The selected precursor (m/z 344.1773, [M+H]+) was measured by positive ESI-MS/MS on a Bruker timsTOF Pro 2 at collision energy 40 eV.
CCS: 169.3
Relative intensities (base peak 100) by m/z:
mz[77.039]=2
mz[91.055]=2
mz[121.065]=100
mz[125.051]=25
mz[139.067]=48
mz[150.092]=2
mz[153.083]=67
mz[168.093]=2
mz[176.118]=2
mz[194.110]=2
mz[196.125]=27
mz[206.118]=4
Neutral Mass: 343.1696
Formula: C19H22FN3O2
Rdbe: 10
Groups: amide, methoxy, aniline nitrogen, benzene ring, pyridine, aryl fluoride
Smiles: C(=O)(Cc1ccc(OC)cc1)N1CCCN(c2ncccc2F)CC1
